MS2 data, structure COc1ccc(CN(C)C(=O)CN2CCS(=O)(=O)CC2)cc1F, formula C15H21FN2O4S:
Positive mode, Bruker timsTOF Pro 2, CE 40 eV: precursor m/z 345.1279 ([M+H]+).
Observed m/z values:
105.035 3
139.056 100 C8H8FO+
148.043 14 C5H10NO2S+
CCS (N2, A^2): 182.6
